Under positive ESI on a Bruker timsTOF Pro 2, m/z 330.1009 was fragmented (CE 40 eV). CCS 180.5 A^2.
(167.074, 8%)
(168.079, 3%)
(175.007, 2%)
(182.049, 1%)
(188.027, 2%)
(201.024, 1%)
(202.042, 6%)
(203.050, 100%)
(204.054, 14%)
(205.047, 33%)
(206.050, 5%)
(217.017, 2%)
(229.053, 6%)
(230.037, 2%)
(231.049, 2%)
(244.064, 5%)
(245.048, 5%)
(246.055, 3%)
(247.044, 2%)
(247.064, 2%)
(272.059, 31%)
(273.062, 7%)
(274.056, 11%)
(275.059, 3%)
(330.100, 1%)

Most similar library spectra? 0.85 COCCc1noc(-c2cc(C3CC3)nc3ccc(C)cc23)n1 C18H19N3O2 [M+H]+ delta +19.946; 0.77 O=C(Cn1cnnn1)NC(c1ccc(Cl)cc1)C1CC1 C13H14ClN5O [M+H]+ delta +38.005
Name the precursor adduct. [M+H]+
What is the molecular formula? C17H16ClN3O2
Candidate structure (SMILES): COCCc1noc(-c2cc(C3CC3)nc3ccc(Cl)cc23)n1
Name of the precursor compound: 6-chloro-2-cyclopropyl-4-[3-(2-methoxyethyl)-1,2,4-oxadiazol-5-yl]quinoline
